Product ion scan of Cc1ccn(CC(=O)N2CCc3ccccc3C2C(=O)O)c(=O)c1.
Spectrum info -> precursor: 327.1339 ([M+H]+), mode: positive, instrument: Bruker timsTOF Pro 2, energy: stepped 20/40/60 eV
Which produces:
295.109 <100>; 101.039 <26>; 327.136 <26>; 234.093 <20>; 251.120 <17>; 149.040 <13>; 130.065 <10>; 166.066 <10>; 216.083 <9>; 178.066 <8>; 222.093 <8>.
Ion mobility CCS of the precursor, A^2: 171.7
